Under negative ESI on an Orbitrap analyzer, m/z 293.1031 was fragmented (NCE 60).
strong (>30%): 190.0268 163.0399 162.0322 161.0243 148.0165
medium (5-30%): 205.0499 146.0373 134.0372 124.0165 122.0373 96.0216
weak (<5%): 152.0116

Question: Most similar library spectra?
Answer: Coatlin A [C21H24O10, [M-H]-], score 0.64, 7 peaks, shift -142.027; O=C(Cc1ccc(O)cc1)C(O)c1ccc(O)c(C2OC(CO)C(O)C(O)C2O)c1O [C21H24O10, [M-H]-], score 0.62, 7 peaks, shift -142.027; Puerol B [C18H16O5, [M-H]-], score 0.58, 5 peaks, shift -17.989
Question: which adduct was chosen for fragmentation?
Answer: [M-H]-
Question: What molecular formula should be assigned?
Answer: C15H18O6
Question: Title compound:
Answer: 3-(2,4-dihydroxypentyl)-8-hydroxy-6-methoxyisochromen-1-one
Question: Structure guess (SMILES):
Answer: COc1cc(O)c2c(=O)oc(CC(O)CC(C)O)cc2c1
